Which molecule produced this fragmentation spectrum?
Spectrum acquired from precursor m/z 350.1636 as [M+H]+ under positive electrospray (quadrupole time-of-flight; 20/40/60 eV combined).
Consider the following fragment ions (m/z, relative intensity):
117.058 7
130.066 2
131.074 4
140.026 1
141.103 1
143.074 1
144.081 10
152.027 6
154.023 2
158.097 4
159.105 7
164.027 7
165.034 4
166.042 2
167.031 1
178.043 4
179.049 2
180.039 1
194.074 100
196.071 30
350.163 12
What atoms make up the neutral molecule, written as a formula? C18H24ClN3O2
Molecular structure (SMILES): CC1(C)CN(CC(=O)NC2CCCCNC2=O)c2cccc(Cl)c21
